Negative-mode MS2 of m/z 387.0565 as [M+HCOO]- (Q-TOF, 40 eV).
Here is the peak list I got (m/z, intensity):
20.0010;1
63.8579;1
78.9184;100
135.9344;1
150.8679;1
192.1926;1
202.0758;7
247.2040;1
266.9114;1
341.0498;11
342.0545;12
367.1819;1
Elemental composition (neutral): C14H19BrN2O3
Inferred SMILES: COc1ccc(C(C)NC(=O)C2CC(O)CN2)cc1Br
